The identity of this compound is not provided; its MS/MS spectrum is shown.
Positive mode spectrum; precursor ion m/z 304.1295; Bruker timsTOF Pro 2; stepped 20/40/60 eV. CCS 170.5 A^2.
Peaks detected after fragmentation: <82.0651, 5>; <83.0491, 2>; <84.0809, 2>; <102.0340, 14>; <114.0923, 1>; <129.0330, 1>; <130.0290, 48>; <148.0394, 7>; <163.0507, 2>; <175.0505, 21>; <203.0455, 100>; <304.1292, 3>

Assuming [M+H]+, subtracting the adduct gives 304.1295 - 1.0073 = 303.1222 Da for the neutral.
Mass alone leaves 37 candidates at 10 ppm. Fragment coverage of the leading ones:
C15H17N3O4 +1.0 ppm, 100%
C13H14FN7O -7.1 ppm, 100%
C11H13N9O2 +9.9 ppm, 100%
Although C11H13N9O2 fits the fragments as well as C15H17N3O4 does, the formula is C15H17N3O4 (+1.0 ppm, RDBE 9).
What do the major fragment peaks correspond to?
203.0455 C10H7N2O3+, loss of C5H11NO
175.0505 C9H7N2O2+, loss of C6H11NO2
82.0651 C5H8N+, loss of C10H10N2O4
Proposed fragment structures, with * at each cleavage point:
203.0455 *C(=O)Cn1[nH]c(=O)c2ccccc2c1=O
175.0505 *Cn1[nH]c(=O)c2ccccc2c1=O
Compound: 2-(1,4-dioxo-1,2,3,4-tetrahydrophthalazin-2-yl)-N-[(oxolan-3-yl)methyl]acetamide. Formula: C15H17N3O4. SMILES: O=C(Cn1[nH]c(=O)c2ccccc2c1=O)NCC1CCOC1.
